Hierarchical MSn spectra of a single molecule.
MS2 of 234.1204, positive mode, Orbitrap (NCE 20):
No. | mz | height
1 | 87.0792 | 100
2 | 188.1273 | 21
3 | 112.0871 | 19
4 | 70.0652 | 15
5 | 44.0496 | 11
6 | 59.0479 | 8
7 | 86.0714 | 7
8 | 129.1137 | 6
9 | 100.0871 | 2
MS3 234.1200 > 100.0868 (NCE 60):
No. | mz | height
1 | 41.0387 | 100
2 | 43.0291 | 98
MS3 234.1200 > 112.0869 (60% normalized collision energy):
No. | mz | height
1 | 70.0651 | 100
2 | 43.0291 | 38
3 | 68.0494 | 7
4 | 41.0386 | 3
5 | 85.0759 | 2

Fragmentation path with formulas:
C7H16N5O4+ -(C3H6N2O4)-> C4H10N3+
C7H16N5O4+ -(C2H6N2O4)-> C5H10N3+
1. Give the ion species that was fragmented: [M+H]+
2. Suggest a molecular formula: C7H15N5O4
3. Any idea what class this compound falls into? Amino acids, peptides, and analogues
4. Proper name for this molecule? methyl (2S)-2-amino-5-[(N-nitrocarbamimidoyl)amino]pentanoate
5. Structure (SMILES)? COC(=O)C(N)CCCN=C(N)N[N+](=O)[O-]
